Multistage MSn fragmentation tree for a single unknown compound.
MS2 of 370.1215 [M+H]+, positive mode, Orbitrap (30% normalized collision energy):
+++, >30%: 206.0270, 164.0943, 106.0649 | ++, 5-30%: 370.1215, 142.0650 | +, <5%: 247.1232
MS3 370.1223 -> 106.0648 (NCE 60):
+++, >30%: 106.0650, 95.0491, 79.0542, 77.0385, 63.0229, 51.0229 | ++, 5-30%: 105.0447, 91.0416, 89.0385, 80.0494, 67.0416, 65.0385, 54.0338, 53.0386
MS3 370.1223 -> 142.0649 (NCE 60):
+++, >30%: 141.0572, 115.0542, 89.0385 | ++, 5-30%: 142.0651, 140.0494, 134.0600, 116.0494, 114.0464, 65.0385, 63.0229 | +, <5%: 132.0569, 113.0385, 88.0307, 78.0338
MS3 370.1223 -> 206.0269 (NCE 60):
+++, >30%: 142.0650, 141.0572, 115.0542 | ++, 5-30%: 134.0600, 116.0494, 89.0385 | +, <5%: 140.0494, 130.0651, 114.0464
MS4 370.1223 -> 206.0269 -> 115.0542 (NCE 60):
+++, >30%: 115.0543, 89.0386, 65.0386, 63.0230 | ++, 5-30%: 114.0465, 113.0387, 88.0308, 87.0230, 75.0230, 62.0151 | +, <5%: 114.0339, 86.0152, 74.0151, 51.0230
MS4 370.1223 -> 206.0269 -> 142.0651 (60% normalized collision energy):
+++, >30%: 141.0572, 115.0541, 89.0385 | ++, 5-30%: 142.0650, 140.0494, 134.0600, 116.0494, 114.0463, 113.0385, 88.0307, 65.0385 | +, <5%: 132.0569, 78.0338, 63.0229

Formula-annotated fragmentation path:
C19H20N3O3S+ -(C12H12N2O3S)-> C7H8N+
C19H20N3O3S+ -(C9H12N2O3S)-> C10H8N+
C19H20N3O3S+ -(C9H12N2O)-> C10H8NO2S+ -(O2S)-> C10H8N+
Question: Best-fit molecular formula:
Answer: C19H19N3O3S
Question: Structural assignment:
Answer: c1ccc2ccc(C)c(S(=O)(=O)Nc3ccc(CC(=O)NC)cc3)c2n1
